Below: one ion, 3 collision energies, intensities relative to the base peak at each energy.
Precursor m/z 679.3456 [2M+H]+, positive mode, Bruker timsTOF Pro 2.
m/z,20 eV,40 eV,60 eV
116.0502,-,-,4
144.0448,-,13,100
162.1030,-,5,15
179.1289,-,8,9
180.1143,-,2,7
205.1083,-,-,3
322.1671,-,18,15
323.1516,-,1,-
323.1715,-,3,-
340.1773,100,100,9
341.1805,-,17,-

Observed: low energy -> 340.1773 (C18H22N5O2+) base peak; high energy -> 144.0448 (C9H6NO+) base peak.
Q: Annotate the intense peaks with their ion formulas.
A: 340.1773 C18H22N5O2+; 322.1671 C18H20N5O+; 162.1030 C9H12N3+; 144.0448 C9H6NO+
Q: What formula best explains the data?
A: C18H21N5O2
Q: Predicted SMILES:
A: Cn1cnnc1C1CC(O)C(CNC(=O)c2cc3ccccn3c2)C1
